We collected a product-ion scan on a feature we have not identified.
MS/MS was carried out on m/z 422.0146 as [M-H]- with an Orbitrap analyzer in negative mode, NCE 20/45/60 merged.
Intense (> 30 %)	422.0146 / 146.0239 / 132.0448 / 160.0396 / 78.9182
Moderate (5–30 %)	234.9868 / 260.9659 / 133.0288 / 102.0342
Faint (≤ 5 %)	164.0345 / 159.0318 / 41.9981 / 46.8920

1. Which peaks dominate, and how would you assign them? 234.9868 C10H8BrN2-; 160.0396 C9H6NO2-; 146.0239 C8H4NO2-; 132.0448 C8H6NO-; 78.9182 Br-
2. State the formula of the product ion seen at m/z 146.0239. C8H4NO2-
3. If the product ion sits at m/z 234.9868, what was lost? C10H5NO3
4. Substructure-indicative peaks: 78.9182 = bromide, 41.9981 = cyanate
5. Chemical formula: C20H14BrN3O3
6. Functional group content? amide; imide; benzene ring; pyridine; aryl bromide
7. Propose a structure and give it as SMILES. Cc1cc(NC(=O)CN2C(=O)c3ccccc3C2=O)c2cc(Br)ccc2n1
